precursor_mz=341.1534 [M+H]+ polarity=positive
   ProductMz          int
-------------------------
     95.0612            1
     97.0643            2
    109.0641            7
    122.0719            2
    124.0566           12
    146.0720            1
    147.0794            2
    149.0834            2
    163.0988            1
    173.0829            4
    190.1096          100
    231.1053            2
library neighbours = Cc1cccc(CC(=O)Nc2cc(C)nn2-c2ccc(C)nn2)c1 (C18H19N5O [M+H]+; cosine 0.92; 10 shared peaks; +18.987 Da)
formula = C17H17FN6O
fragments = 124.0566 C7H7FN+
smiles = Cc1ccc(-n2nc(C)cc2NC(=O)CCc2cncc(F)c2)nn1
name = 3-(5-fluoropyridin-3-yl)-N-[3-methyl-1-(6-methylpyridazin-3-yl)-1H-pyrazol-5-yl]propanamide
instrument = Bruker timsTOF Pro 2
collision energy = 40 eV
